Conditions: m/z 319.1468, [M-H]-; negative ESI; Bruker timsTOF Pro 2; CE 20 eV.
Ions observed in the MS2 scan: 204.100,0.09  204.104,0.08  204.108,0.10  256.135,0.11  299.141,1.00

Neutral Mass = 320.1536
Candidate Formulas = C18H25O3P (-0.2 ppm), C17H21FN2O3 (+1.4 ppm), C12H24F4N2OS (-1.5 ppm); 34 CHNOPSFCl formulas within 10 ppm
Formula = C17H21FN2O3
Fragments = 299.141 C17H19N2O3-
Rdbe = 8
Smiles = C1CCC(Oc2cccc(C(=O)N3CC(F)CC3C(N)=O)c2)C1
